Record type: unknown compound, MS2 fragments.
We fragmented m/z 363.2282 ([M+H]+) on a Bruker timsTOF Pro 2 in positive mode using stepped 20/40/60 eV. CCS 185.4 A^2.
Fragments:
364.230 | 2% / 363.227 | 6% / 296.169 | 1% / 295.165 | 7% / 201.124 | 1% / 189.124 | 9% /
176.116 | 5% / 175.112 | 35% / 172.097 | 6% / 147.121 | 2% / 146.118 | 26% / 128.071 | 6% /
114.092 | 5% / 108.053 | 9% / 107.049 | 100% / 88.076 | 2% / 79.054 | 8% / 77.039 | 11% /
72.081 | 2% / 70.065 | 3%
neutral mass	362.2206
precursor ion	C20H31N2O4+
fragments	189.124 C8H17N2O3+, 175.112 C12H15O+, 146.118 C7H16NO2+, 107.049 C7H7O+, 77.039 C6H5+
diagnostic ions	77.039 = phenyl
formula	C20H30N2O4
rdbe	7
groups	methoxy; urea; benzene ring; morpholine
smiles	COCC1CN(C(=O)NCc2ccccc2OC2CCCC2)CC(C)O1
name	N-{[2-(cyclopentyloxy)phenyl]methyl}-2-(methoxymethyl)-6-methylmorpholine-4-carboxamide
